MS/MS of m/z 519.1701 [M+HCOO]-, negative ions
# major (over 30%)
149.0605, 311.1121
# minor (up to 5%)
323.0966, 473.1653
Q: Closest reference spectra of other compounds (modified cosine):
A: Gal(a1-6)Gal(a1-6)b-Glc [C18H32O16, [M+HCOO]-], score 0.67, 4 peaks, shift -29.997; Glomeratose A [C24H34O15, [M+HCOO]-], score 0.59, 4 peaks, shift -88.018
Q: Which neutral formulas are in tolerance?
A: C19H31F4N2O3PS (-2.1 ppm), C21H29F2N2O6P (-2.6 ppm), C21H30O12 (-3.9 ppm), C15H29Cl2F5N6O (+4.0 ppm), C18H33ClFN2O7P (+4.4 ppm); 150 CHNOPSFCl formulas within 5 ppm
Q: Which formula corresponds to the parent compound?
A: C21H30O12
Q: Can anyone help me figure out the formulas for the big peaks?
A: 311.1121 C15H19O7-; 149.0605 C9H9O2-
Q: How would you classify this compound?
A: Carbohydrates and carbohydrate conjugates
Q: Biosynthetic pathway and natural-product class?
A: Shikimates and Phenylpropanoids > Phenylpropanoids (C6-C3)
Q: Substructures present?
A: alcohol, glycoside, benzene ring
Q: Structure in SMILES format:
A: c1(CC=C)ccc(OC2OC(CO)C(O)C(O)C2O)c(OC2OC(CO)C(O)C(O)C2O)c1
Q: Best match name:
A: 3,4-Dihydroxyallylbenzene 3,4-di-O-glucoside
Q: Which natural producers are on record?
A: Piper retrofractum, Alpinia officinarum
Q: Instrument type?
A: Orbitrap ID-X
Q: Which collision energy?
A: stepped or merged NCE 15/20/60
